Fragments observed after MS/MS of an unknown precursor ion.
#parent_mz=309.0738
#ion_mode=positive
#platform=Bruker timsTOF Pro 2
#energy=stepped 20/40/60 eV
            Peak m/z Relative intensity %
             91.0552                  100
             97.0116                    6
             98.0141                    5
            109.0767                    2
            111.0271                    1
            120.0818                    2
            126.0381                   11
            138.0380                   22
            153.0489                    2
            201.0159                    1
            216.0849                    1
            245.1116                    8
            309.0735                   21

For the [M+H]+ case the neutral comes to 309.0738 - 1.0073 = 308.0665 Da.
Taking C14H16N2O2S2 from the 78 candidates at 10 ppm (+3.9 ppm error, RDBE 8).
Main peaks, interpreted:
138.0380 C7H8NS+, loss of C7H9NO2S
126.0381 C6H8NS+, loss of C8H9NO2S
91.0552 C7H7+, loss of C7H10N2O2S2; benzyl/tropylium
Solution: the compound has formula C14H16N2O2S2 and SMILES c1cccc(CS(=O)(=O)NCc2nc(C3CC3)cs2)c1.
